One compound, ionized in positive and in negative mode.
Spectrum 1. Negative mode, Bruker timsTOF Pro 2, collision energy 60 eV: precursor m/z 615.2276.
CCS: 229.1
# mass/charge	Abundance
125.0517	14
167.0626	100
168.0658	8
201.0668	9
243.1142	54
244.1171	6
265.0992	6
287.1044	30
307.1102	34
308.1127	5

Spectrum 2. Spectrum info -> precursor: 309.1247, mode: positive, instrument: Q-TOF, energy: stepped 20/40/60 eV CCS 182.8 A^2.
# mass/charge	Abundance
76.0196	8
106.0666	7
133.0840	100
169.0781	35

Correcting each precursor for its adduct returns 308.1174 from 615.2276 as [2M-H]-; 308.1174 from 309.1247 as [M+H]+.
1. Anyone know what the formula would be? C15H17FN2O4
2. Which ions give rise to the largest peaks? from the [M+H]+ precursor, 169.0781 C8H10FN2O+
3. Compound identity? rac-(1R,3S)-3-[(5-acetamido-2-fluorophenyl)carbamoyl]cyclopentane-1-carboxylic acid
4. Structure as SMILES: CC(=O)Nc1ccc(F)c(NC(=O)C2CCC(C(=O)O)C2)c1
